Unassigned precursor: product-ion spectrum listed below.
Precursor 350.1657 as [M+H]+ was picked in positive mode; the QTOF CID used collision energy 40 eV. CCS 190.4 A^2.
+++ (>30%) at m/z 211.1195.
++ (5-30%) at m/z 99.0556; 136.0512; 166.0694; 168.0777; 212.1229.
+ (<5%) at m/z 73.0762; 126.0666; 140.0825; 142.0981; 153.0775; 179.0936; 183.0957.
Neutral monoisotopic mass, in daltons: 349.1572. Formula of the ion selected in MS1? C16H24N5O2S+. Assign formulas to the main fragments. 211.1195 C9H15N4O2+, 168.0777 C7H10N3O2+, 166.0694 C9H12NS+, 153.0775 C6H9N4O+, 142.0981 C6H12N3O+, 136.0512 C6H6N3O+, 99.0556 C4H7N2O+, 73.0762 C3H9N2+. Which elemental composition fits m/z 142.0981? C6H12N3O+. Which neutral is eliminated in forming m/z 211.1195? C7H9NS. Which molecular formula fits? C16H23N5O2S. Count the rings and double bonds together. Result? 8. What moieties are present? methoxy, tertiary amine, urea, thiophene, pyrazole. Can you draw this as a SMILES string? COCCn1cc(NC(=O)NCCN2CCc3sccc3C2)cn1.
